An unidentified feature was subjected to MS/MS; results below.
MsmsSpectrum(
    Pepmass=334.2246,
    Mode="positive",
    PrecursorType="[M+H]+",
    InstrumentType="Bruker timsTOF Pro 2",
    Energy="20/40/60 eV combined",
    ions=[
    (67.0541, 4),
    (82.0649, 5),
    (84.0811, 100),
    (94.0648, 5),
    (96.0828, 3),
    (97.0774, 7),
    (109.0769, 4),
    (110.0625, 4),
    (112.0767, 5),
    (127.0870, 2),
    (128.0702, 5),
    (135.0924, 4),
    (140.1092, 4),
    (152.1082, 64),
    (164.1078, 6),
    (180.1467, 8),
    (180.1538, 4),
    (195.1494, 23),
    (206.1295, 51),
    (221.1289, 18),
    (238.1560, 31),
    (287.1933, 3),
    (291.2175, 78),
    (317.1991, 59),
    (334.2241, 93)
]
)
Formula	C17H27N5O2
Smiles	Cc1cc(C)n(CC2CCCN2C(=O)C2CCCN(C(N)=O)C2)n1
Name	3-{2-[(3,5-dimethyl-1H-pyrazol-1-yl)methyl]pyrrolidine-1-carbonyl}piperidine-1-carboxamide
